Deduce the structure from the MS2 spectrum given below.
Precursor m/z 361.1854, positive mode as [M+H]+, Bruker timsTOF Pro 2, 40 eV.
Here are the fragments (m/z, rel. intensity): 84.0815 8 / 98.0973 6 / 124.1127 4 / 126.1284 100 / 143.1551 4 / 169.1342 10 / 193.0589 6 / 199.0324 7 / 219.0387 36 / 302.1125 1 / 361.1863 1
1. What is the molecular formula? C16H23F3N4O2
2. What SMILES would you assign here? FC(F)(F)c1cc(OC)c(NC(=O)NC2CCN(CCC)CC2)cn1
